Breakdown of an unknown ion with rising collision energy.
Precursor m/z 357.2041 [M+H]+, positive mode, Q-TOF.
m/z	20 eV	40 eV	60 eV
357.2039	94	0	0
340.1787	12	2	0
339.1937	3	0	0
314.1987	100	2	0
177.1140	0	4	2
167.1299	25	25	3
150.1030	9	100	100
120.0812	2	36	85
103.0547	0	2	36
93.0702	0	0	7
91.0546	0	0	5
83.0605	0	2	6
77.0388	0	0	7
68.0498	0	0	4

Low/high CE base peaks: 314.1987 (C17H24N5O+) / 150.1030 (C8H12N3+).
Fragments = 340.1787 C18H22N5O2+, 314.1987 C17H24N5O+, 167.1299 C8H15N4+, 150.1030 C8H12N3+, 120.0812 C8H10N+, 103.0547 C8H7+
Formula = C18H24N6O2
Smiles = CCc1nc2n(n1)CCCC2NC(=O)C(Cc1ccccc1)NC(N)=O
Name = 2-(carbamoylamino)-N-{2-ethyl-5H,6H,7H,8H-[1,2,4]triazolo[1,5-a]pyridin-8-yl}-3-phenylpropanamide
